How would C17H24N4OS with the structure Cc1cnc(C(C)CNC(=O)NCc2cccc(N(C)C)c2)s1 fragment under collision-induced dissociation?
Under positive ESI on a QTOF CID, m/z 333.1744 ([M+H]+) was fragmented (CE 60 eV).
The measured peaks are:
mz,intensity,formula
73.0107,46,
77.0388,28,C6H5+
91.0543,28,C7H7+
106.0655,70,C7H8N+
112.0220,39,C5H6NS+
113.0286,22,C5H7NS+
126.0374,52,C6H8NS+
127.0453,43,C6H9NS+
128.0529,60,C6H10NS+
134.0966,25,C9H12N+
140.0534,100,C7H10NS+
175.1232,44,C11H15N2+
Collision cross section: 179.4
